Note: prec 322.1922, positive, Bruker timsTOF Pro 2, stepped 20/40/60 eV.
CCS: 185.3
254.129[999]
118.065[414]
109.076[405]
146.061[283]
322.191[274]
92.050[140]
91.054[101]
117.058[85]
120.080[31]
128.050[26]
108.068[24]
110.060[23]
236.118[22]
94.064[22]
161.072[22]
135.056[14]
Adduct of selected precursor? [M+H]+. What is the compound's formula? C20H23N3O. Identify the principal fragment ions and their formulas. 254.129 C15H16N3O+; 118.065 C8H8N+; 109.076 C6H9N2+. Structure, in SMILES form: O=C(Nc1cccc(NC2CCCC2)c1)C1CC1c1cccnc1.
